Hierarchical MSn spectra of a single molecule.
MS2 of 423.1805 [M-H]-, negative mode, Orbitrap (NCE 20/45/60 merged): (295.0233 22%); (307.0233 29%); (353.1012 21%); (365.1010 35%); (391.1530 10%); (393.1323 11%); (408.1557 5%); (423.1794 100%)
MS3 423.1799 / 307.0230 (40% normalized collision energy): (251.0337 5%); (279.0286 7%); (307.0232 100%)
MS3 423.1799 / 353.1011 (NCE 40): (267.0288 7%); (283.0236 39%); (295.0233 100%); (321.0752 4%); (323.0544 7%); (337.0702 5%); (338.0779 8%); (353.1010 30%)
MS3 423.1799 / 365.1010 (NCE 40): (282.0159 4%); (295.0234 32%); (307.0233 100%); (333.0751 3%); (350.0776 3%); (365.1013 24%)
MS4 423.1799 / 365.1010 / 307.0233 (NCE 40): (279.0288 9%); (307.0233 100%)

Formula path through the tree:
C25H27O6-, minus C5H10 gives C20H17O6-
C25H27O6-, minus C4H10 gives C21H17O6-, minus C4H10 gives C17H7O6-
Q: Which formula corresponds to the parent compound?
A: C25H28O6
Q: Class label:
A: Organoheterocyclic compounds > Benzopyrans > 1-benzopyrans
Q: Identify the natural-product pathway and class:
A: Shikimates and Phenylpropanoids > Xanthones > Plant xanthones
Q: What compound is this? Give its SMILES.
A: COc1cc2oc3cc(O)c(OC)c(CC=C(C)C)c3c(=O)c2c(O)c1CC=C(C)C
Q: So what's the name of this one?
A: beta-Mangostin
Q: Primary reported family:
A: Clusiaceae
